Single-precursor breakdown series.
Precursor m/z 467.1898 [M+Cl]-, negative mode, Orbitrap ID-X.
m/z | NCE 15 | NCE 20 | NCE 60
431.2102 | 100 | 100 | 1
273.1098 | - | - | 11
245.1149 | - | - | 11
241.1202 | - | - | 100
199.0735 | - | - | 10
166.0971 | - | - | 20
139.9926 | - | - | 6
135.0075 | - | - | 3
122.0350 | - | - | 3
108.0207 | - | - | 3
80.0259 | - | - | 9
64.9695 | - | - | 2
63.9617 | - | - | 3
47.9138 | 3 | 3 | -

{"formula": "C22H32N4O3S", "smiles": "CCN(C1CCCCC1)S(=O)(=O)c1ccc(C(=O)Nc2cc(C)nn2C(C)C)cc1"}
